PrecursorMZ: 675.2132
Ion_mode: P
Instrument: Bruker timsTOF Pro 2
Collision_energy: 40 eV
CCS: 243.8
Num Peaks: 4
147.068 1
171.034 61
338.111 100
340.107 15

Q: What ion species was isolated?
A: [2M+H]+
Q: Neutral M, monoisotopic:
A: 337.1031
Q: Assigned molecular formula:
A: C14H19N5OS2
Q: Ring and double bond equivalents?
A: 8
Q: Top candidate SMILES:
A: CCC1c2ccsc2CCN1C(=O)CSc1nnc(N)n1C
